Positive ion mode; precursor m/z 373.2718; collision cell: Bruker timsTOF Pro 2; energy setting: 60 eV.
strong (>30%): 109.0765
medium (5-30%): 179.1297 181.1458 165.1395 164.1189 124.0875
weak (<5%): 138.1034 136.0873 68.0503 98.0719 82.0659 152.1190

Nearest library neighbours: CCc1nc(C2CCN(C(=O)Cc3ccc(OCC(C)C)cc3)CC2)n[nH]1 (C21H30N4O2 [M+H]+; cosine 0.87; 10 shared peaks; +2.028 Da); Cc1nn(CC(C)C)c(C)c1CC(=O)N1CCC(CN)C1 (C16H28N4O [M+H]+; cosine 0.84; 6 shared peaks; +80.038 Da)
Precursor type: [M+H]+
Neutral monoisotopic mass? 372.2638
Which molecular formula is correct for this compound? C20H32N6O
Note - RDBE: 8
Q: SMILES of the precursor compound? CCc1nc(C2CCN(C(=O)Cc3c(C)nn(CC(C)C)c3C)CC2)n[nH]1
